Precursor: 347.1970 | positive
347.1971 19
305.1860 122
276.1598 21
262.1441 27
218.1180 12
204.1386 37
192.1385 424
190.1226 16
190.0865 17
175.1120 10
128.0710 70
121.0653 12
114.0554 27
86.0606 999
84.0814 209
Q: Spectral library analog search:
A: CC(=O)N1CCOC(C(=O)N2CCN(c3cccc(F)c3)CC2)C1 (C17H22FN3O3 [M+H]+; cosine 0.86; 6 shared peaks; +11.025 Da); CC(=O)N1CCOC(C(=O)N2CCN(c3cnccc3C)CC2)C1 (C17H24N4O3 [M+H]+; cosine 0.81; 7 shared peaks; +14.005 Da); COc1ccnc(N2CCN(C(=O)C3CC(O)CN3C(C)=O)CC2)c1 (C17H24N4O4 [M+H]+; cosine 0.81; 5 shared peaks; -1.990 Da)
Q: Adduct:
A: [M+H]+
Q: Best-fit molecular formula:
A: C19H26N2O4
Q: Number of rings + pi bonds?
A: 8
Q: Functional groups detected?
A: amide, methoxy, benzene ring, piperidine, morpholine
Q: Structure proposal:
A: COc1ccc(C2CCN(C(=O)C3CN(C(C)=O)CCO3)CC2)cc1
Q: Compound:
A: 1-{2-[4-(4-methoxyphenyl)piperidine-1-carbonyl]morpholin-4-yl}ethan-1-one
Q: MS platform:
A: Bruker timsTOF Pro 2
Q: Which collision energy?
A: 40 eV
Q: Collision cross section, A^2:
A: 187.8
